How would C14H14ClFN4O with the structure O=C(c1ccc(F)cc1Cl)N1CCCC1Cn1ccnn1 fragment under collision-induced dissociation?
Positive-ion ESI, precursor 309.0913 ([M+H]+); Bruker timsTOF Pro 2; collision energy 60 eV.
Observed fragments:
108.984:10%|128.991:65%|143.007:8%|156.988:100%
